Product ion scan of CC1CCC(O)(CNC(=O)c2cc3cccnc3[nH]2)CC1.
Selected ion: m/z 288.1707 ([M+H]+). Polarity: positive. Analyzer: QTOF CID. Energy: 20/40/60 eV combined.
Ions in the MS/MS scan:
W (0-5%): 163.060; 288.172 [C16H22N3O2+]. M (5-30%): 90.035; 162.067 [C8H8N3O+]. S (30-100%): 117.046 [C7H5N2+]; 145.041 [C8H5N2O+]; 270.161 [C16H20N3O+].
CCS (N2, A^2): 177.5
